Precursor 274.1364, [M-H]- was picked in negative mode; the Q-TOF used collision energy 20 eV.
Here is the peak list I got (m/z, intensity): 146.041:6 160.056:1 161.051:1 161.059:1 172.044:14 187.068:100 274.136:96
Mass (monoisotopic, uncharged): 275.1434. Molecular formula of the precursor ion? C15H17FN3O-. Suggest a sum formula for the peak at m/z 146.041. C9H5FN-. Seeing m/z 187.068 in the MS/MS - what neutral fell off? C4H9NO. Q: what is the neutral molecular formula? C15H18FN3O. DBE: 8. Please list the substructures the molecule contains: amide, benzene ring, pyridine, aryl fluoride. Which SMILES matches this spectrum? c1(NC(C)C(=O)N(C)CC)ccnc2cc(F)ccc12. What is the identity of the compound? N-ethyl-2-[(7-fluoroquinolin-4-yl)amino]-N-methylpropanamide.
